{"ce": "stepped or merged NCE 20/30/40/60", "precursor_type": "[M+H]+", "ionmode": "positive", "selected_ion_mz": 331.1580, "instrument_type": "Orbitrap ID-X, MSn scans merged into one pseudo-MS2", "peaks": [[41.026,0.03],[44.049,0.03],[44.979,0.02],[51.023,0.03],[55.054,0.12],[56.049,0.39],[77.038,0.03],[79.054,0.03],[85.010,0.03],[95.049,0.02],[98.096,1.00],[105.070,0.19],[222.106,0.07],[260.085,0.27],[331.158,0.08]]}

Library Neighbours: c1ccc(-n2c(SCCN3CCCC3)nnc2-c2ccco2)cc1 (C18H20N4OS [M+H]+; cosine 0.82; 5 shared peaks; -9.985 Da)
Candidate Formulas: C14H20F2N4O3 (+1.1 ppm), C13H27FO6S (-1.6 ppm), C16H26O5S (+1.9 ppm), C17H22N4OS (-2.1 ppm), C18H28Cl2O (-3.0 ppm); 23 CHNOPSFCl formulas within 5 ppm
Formula: C17H22N4OS
Diagnostic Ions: 77.038 = phenyl
Rdbe: 9
Smiles: Cc1ccccc1Cc1n[nH]c(SCCN2CCCC2)nc1=O
